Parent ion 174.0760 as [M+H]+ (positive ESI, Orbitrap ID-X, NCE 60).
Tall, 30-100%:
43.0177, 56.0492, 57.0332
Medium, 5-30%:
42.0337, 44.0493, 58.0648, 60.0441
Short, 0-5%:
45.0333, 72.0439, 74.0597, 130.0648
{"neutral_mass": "173.0688", "candidate_formulas": "C7H11NO4 (-0.5 ppm)", "formula": "C7H11NO4", "smiles": "CC(=O)N1CC(OCC(=O)O)C1"}
